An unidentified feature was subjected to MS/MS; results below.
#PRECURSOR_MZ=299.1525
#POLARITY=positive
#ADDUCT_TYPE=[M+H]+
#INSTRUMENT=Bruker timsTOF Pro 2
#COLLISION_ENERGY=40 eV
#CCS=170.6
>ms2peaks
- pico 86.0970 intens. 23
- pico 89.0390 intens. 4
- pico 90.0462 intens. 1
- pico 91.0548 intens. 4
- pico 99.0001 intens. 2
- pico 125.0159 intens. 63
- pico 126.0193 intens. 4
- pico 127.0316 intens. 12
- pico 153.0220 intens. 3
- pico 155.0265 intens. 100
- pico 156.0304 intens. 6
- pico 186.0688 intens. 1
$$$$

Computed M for [M+H]+: 299.1525 - 1.0073 = 298.1452
Elemental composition C15H23ClN2O2 (+1.4 ppm, RDBE 5), picked from 29 formulas within 10 ppm.
So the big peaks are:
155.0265 C8H8ClO+, loss of C7H16N2O
127.0316 C7H8Cl+, loss of C8H16N2O2
125.0159 C7H6Cl+, loss of C8H18N2O2; chlorobenzyl
91.0548 C7H7+, loss of C8H17ClN2O2; benzyl/tropylium
89.0390 C7H5+, loss of C8H19ClN2O2
86.0970 C5H12N+, loss of C10H12ClNO2
Fragments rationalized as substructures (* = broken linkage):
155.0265 *Cc1cc(Cl)ccc1OC
127.0316 *Cc1cc(Cl)ccc1*
125.0159 *Cc1cc(Cl)ccc1*
86.0970 *C(N)C(C)(C)C
In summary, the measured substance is COc1ccc(Cl)cc1CN(C)C(=O)C(N)C(C)(C)C, of composition C15H23ClN2O2.
Stereochemistry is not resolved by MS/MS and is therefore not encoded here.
